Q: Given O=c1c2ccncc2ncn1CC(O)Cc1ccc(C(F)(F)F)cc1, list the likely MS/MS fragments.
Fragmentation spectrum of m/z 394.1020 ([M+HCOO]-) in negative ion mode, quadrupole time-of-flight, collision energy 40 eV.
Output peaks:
103.0311   3 / 144.0572   65 / 146.0352   57 / 159.0421   31 / 160.0520   46 / 188.0470   100 / 189.0452   7
